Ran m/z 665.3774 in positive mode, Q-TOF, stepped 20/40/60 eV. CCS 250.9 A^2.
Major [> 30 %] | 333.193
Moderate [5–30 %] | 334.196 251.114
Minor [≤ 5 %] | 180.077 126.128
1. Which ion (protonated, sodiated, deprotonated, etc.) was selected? [2M+H]+
2. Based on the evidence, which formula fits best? C17H24N4O3
3. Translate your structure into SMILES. CN(CC(=O)Nc1cc(C(N)=O)cc(C(N)=O)c1)C1CCCCC1
4. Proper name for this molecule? 5-{2-[cyclohexyl(methyl)amino]acetamido}benzene-1,3-dicarboxamide
